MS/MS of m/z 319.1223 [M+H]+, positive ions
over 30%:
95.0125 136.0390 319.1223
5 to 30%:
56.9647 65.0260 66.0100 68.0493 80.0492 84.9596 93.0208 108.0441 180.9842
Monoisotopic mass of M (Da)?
318.1150
Which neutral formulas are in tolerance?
C15H18N4O2S (-0.1 ppm), C14H20ClFN2O3 (+1.2 ppm), C13H20FN2O4P (+1.7 ppm), C10H22O11 (-3.7 ppm), C17H19ClN2O2 (+4.8 ppm); 29 CHNOPSFCl formulas within 5 ppm
Q: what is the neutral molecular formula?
C15H18N4O2S
SMILES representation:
COc1ccc(C(=O)N2CCN(c3nc(C)cs3)CC2)cn1
MS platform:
Orbitrap ID-X, MSn scans merged into one pseudo-MS2
Which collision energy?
NCE 15/20/30/40/60 merged
